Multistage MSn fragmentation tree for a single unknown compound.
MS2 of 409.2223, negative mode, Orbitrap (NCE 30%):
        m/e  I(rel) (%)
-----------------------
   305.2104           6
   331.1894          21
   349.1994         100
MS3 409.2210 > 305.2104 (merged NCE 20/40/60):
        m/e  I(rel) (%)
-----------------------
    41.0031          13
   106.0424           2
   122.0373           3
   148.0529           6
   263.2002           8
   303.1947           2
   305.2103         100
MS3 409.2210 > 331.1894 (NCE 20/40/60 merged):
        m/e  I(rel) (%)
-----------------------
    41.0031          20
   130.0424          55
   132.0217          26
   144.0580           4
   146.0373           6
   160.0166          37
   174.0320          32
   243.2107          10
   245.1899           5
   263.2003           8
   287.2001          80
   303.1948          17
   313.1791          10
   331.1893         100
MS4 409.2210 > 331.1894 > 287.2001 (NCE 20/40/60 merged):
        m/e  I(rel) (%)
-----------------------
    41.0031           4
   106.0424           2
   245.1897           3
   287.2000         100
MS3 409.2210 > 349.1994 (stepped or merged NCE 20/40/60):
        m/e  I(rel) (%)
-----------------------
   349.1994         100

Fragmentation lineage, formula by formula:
C22H33O7- -(C3H4O4)-> C19H29O3-
C22H33O7- -(C2H6O3)-> C20H27O4- -(CO2)-> C19H27O2-
C22H33O7- -(C2H4O2)-> C20H29O5-
Adduct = [M-H]-
Formula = C22H34O7
Np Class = Shikimates and Phenylpropanoids > Phenolic acids (C6-C1)
Name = 2-[(2R,12S)-2-acetyloxy-12-hydroxytridecyl]-4,6-dihydroxybenzoic acid
Smiles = C(CCCCCCC(C)O)CCC(Cc1cc(O)cc(O)c1C(=O)O)OC(C)=O
